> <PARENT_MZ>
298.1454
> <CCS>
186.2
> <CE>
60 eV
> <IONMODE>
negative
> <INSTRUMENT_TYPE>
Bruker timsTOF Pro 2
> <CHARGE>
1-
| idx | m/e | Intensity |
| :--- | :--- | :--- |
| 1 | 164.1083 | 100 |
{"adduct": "[M-H]-", "formula": "C18H21NO3", "smiles": "CN(Cc1ccc(C(=O)O)cc1)C(=O)C1C2C3CCC(C3)C12", "name": "4-[(N-methyl-1-{tricyclo[3.2.1.0,2,4]octan-3-yl}formamido)methyl]benzoic acid"}
